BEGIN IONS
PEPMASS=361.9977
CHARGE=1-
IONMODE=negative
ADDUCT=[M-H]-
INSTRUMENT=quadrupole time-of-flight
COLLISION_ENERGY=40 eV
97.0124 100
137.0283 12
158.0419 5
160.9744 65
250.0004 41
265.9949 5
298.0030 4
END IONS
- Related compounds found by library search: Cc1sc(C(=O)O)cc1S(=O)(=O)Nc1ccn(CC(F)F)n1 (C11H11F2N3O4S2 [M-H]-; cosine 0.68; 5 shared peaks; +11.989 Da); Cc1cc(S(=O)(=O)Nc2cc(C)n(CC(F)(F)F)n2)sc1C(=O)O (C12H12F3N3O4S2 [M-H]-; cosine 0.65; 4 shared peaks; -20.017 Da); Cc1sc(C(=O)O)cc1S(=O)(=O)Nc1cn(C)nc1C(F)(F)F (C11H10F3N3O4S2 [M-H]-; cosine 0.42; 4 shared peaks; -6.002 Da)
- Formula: C13H11F2NO5S2
- Tentative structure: Cc1ccc(S(=O)(=O)Nc2ccc(OC(F)F)c(C(=O)O)c2)s1
